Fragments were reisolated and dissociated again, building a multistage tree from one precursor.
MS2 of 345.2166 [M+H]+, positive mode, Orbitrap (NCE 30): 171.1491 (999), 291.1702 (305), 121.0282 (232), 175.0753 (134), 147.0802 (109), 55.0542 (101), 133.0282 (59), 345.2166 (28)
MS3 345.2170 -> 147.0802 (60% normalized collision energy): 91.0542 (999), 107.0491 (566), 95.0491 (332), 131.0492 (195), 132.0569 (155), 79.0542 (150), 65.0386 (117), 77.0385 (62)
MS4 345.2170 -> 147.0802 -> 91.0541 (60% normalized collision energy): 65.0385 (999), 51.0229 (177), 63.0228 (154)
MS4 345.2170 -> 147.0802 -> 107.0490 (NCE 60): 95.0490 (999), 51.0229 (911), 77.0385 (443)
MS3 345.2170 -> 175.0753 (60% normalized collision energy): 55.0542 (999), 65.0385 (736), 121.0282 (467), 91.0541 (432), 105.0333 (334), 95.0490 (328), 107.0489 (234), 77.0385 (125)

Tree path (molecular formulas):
C20H29N2O3+ -(C10H18N2O2)-> C10H11O+ -(C3H4O)-> C7H7+
C20H29N2O3+ -(C10H18N2O2)-> C10H11O+ -(C3H4)-> C7H7O+
C20H29N2O3+ -(C9H18N2O)-> C11H11O2+
{"formula": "C20H28N2O3", "smiles": "O=C(c1ccccc1OCC1CC1)N1CCN(C2CCOCC2)CC1"}
